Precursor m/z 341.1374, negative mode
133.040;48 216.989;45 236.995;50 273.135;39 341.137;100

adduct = [M+Cl]-
neutral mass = 306.1692
formula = C15H22N4O3
fragments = 273.135 C14H17N4O2-; 133.040 C7H5N2O-
rdbe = 7
groups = methoxy, secondary amine, urea, carbamate, benzene ring
smiles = CNC1(CNC(=O)Nc2cccc(NC(=O)OC)c2)CCC1
instrument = Orbitrap ID-X
collision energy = merged NCE 15/20/60
